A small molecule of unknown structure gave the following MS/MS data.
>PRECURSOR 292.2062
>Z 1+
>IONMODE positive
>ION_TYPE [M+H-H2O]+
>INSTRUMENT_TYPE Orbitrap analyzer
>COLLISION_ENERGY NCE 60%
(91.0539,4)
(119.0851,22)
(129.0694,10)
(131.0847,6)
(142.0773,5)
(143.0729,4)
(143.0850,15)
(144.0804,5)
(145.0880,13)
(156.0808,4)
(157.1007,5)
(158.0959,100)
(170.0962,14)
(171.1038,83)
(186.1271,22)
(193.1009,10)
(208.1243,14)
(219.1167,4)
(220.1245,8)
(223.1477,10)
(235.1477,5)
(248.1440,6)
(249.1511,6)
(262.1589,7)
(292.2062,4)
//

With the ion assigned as [M+H-H2O]+, the free molecule has mass 292.2062 + 17.0033 = 309.2095.
5 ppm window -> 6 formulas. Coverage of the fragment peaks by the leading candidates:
C21H27NO +0.7 ppm, 100%
C11H25F2N7O +2.0 ppm, 58%
C18H28FNO2 -3.0 ppm, 80%
Formula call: C21H27NO | +0.7 ppm | RDBE 9
Peak-by-peak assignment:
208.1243 C16H16+, loss of C5H10N
186.1271 C13H16N+, loss of C8H10
171.1038 C12H13N+, loss of C9H13
170.0962 C12H12N+, loss of C9H14
158.0959 C11H12N+, loss of C10H14
143.0850 C11H11+, loss of C10H15N
119.0851 C9H11+, loss of C12H15N
Final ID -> Cc1cc(C)cc(C(O)(c2cc(C)cc(C)c2)C2CCCN2)c1 | C21H27NO
